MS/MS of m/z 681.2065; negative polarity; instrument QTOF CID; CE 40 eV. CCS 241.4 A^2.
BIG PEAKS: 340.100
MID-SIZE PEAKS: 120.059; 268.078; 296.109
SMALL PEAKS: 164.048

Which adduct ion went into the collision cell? [2M-H]-
What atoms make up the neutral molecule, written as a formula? C19H16FNO4
Compound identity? 3-(4-{[2-(3-fluorophenyl)-1,3-oxazol-4-yl]methoxy}phenyl)propanoic acid
Structure, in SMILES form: O=C(O)CCc1ccc(OCc2coc(-c3cccc(F)c3)n2)cc1
